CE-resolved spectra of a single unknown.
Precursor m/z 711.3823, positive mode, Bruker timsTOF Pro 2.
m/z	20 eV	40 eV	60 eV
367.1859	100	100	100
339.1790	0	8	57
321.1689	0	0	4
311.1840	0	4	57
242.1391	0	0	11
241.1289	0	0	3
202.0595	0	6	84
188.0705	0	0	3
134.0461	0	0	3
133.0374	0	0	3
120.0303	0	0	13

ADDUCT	[2M+Na]+
FORMULA	C17H24N6O2
SMILES	C12CCC(C1)C(CCNC(=O)c1nnn(Cc3nnc(C)o3)c1C)C2
